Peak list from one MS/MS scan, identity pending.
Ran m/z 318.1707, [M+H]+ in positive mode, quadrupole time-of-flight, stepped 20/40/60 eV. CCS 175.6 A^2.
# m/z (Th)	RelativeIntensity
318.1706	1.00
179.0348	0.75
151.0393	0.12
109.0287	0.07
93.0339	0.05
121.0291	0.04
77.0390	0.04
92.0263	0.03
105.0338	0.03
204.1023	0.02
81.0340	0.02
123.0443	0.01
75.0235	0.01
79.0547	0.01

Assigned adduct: [M+H]+. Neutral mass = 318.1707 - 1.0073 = 317.1634 Da.
Tolerance 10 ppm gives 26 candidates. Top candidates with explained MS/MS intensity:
C11H23N7O2S +0.1 ppm, 88%
C18H23NO4 +2.3 ppm, 100%
C16H25F2NOS +2.9 ppm, 88%
C18H23NO4 (+2.3 ppm, RDBE 8) gives the best fit to the product ions.
Product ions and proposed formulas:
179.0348 C9H7O4+, loss of C9H17N
151.0393 C8H7O3+, loss of C10H17NO
121.0291 C7H5O2+, loss of C11H19NO2
105.0338 C7H5O+, loss of C11H19NO3; benzoyl
93.0339 C6H5O+, loss of C12H19NO3
92.0263 C6H4O+, loss of C12H20NO3
77.0390 C6H5+, loss of C12H19NO4; phenyl
Suggested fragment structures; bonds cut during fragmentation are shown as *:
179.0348 *C(=O)c1cccc(OCC(=O)O)c1
151.0393 *c1cccc(OCC(=O)O)c1
121.0291 *Oc1cccc(C(*)=O)c1
93.0339 *Oc1cccc(*)c1
Top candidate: 2-{3-[3-(but-2-en-1-yl)piperidine-1-carbonyl]phenoxy}acetic acid, C18H23NO4, SMILES O(CC(=O)O)c1cccc(C(=O)N2CCCC(CC=CC)C2)c1
